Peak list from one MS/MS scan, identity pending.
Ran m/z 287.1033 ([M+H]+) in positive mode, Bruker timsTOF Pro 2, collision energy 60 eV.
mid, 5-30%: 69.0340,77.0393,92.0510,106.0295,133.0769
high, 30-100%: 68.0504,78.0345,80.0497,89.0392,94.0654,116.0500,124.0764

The [M+H]+ assignment implies a neutral mass of 287.1033 - 1.0073 = 286.0960 Da.
40 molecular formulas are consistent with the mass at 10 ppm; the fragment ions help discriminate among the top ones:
C8H14N8O2S -0.1 ppm, 100%
C12H15FN2O5 -1.7 ppm, 100%
C15H14N2O4 +2.3 ppm, 100%
Equal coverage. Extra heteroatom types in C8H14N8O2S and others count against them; C15H14N2O4 stands (+2.3 ppm, RDBE 10).
Working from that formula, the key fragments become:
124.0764 C7H10NO+, loss of C8H5NO3
106.0295 C6H4NO+, loss of C9H11NO3
94.0654 C6H8N+, loss of C9H7NO4
92.0510 C6H6N+, loss of C9H9NO4
89.0392 C7H5+, loss of C8H10N2O4
80.0497 C5H6N+, loss of C10H9NO4
78.0345 C5H4N+, loss of C10H11NO4
77.0393 C6H5+, loss of C9H10N2O4; phenyl
68.0504 C4H6N+, loss of C11H9NO4
The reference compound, Cc1nc(C2CC2)oc1C(=O)Nc1cccc2c1OCO2, has the formula C15H14N2O4.
